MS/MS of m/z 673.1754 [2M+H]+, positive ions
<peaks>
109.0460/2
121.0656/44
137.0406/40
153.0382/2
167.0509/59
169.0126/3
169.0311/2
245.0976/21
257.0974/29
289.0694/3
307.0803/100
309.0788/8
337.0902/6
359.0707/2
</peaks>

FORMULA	C17H17FO4S
RDBE	9
SMILES	COc1cccc(CS(=O)Cc2cc(F)cc3c2OCOC3)c1
INSTRUMENT	Bruker timsTOF Pro 2
COLLISION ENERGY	40 eV
CCS	244.7
